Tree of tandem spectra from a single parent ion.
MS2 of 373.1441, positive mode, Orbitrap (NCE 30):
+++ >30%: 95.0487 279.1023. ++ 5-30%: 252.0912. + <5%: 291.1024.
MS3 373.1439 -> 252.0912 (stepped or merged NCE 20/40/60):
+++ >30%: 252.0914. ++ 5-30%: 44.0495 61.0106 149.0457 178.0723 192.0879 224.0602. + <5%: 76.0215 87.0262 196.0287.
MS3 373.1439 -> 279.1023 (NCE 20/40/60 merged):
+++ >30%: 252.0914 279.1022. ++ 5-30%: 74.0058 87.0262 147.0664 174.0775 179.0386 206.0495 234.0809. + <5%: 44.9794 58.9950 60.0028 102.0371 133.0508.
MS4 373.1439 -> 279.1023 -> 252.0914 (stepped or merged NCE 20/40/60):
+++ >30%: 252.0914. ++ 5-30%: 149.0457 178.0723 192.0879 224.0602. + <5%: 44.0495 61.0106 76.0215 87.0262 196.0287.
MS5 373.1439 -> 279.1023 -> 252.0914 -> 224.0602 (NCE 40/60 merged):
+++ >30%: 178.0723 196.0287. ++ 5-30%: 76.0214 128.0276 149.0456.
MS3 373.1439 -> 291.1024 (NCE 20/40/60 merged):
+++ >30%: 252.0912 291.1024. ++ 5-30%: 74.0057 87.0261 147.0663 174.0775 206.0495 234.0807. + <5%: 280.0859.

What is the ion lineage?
C17H21N6O2S+ -(C6H6O)-> C11H15N6OS+ -(CHN)-> C10H14N5OS+ -(C2H4)-> C8H10N5OS+
C17H21N6O2S+ -(C5H6O)-> C12H15N6OS+
Q: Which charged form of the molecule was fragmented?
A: [M+H]+
Q: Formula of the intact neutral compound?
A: C17H20N6O2S
Q: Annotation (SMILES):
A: c1(N2CCSCC2)nc(C(=O)NCc2ccc(C)o2)nc2c1cnn2C
Q: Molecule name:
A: 1-METHYL-N-[(5-METHYLFURAN-2-YL)METHYL]-4-(THIOMORPHOLIN-4-YL)-1H-PYRAZOLO[3,4-D]PYRIMIDINE-6-CARBOXAMIDE
